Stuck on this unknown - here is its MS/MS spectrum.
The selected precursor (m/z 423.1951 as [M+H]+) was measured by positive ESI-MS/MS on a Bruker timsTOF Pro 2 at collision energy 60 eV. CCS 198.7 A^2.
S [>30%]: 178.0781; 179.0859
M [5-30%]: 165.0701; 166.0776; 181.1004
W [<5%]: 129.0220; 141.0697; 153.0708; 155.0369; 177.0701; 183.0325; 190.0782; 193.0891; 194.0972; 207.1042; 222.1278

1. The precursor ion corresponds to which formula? C24H28ClN4O+
2. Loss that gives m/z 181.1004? C10H15ClN4O
3. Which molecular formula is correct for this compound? C24H27ClN4O
4. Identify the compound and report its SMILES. N(Cc1ccccc1-c1ccc(CN(C)C)cc1)C(C)C(=O)Nc1ccc(Cl)cn1
